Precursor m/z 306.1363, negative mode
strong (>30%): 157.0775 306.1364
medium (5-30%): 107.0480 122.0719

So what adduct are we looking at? [M-H]-. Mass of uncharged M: 307.1433. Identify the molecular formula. C17H17N5O. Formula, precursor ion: C17H16N5O-. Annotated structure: CCc1ncc(NC(=O)c2cnn(-c3ccccc3C)c2)cn1. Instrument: Bruker timsTOF Pro 2. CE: 20 eV. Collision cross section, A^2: 189.3.
